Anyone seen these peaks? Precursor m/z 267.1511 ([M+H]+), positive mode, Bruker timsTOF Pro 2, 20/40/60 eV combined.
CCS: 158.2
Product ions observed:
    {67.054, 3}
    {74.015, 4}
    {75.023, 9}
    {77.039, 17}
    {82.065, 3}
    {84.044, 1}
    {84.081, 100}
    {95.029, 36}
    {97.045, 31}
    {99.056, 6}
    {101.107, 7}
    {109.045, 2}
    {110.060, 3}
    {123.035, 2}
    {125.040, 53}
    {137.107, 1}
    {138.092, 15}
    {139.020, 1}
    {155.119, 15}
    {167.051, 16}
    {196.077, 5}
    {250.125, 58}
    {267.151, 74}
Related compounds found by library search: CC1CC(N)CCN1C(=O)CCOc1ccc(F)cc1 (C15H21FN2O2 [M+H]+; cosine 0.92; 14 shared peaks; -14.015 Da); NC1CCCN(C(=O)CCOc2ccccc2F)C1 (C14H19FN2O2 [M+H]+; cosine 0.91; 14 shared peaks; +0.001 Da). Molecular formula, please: C14H19FN2O2. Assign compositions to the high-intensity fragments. 250.125 C14H17FNO2+, 125.040 C7H6FO+, 84.081 C5H10N+. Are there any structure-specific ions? 84.081 = tetrahydropyridinium (piperidine type); 77.039 = phenyl. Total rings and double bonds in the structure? 6. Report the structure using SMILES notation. N1(C(=O)CCOc2ccccc2F)CCC(N)CC1. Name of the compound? 1-(4-aminopiperidin-1-yl)-3-(2-fluorophenoxy)propan-1-one.
